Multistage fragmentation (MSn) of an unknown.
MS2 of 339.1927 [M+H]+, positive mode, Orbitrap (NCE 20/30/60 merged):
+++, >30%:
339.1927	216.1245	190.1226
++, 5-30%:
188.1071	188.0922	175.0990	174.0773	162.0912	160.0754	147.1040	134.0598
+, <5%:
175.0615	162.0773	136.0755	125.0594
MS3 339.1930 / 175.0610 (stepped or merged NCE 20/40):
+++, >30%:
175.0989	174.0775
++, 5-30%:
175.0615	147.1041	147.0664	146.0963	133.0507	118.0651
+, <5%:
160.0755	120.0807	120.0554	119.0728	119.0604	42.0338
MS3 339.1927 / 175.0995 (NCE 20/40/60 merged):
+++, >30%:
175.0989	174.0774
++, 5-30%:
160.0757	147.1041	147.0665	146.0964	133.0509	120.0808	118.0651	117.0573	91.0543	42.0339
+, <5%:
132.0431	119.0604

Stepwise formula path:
C18H23N6O+, minus C7H10N5 gives C11H13NO+
Q: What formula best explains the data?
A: C18H22N6O
Q: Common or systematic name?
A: 1-(3-methoxyphenyl)-N-{1-methyl-1H-pyrazolo[3,4-d]pyrimidin-4-yl}piperidin-3-amine
Q: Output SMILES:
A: COc1cccc(N2CCCC(Nc3ncnc4c3cnn4C)C2)c1
